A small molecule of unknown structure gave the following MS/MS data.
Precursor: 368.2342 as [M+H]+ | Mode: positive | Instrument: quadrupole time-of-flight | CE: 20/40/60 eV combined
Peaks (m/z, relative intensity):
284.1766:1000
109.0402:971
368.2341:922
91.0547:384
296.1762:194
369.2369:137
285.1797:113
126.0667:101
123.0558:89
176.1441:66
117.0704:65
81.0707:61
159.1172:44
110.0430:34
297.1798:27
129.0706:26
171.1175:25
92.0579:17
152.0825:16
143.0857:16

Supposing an [M+H]+ ion, M works out to 368.2342 - 1.0073 = 367.2269 Da.
Of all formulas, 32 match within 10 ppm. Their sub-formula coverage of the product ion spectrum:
C22H29N3O2 +2.6 ppm, 91%
C17H30ClN7 +4.9 ppm, 82%
C15H26FN9O +6.8 ppm, 90%
Of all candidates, C22H29N3O2 explains the product ions best (+2.6 ppm, RDBE 10).
Explaining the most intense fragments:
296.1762 C18H22N3O+, loss of C4H8O
284.1766 C17H22N3O+, loss of C5H8O
126.0667 C5H8N3O+, loss of C17H22O
109.0402 C5H5N2O+, loss of C17H25NO
91.0547 C7H7+, loss of C15H23N3O2; benzyl/tropylium
Matched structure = 3-methyl-1-(oxan-4-yl)-N-[(2-phenylcyclopentyl)methyl]-1H-pyrazole-5-carboxamide, C22H29N3O2, Cc1cc(C(=O)NCC2CCCC2c2ccccc2)n(C2CCOCC2)n1
